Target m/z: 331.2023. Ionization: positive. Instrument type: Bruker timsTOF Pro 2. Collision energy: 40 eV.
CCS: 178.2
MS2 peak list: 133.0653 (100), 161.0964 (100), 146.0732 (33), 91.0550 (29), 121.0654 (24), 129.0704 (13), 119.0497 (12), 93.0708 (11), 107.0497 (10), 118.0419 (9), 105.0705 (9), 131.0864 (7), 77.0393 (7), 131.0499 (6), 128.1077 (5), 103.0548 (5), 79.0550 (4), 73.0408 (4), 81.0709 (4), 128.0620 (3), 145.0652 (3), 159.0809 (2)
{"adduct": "[M+H]+", "neutral_mass": "330.1943", "precursor_ion": "C19H27N2O3+", "fragments": "161.0964 C11H13O+, 146.0732 C10H10O+, 133.0653 C9H9O+, 129.0704 C10H9+, 121.0654 C8H9O+, 119.0497 C8H7O+, 93.0708 C7H9+, 91.0550 C7H7+", "formula": "C19H26N2O3", "rdbe": "8", "groups": "methoxy; urea; benzene ring", "name": "rac-1-{[(2R,3R)-2-ethenyloxolan-3-yl]methyl}-3-[1-(3-methoxyphenyl)cyclobutyl]urea", "smiles": "C1CC(CNC(=O)NC2(c3cccc(OC)c3)CCC2)C(C=C)O1"}
